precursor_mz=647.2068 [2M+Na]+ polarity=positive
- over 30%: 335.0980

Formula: C15H15F3N2O2. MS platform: Bruker timsTOF Pro 2. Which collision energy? 20 eV. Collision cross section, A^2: 236.5.
